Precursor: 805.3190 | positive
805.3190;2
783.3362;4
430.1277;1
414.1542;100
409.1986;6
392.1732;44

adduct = [2M+Na]+
neutral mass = 391.1644
formula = C21H21N5O3
fragments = 414.1542 C21H21N5NaO3+
rdbe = 14
instrument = Bruker timsTOF Pro 2
collision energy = 20 eV
ccs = 272.4
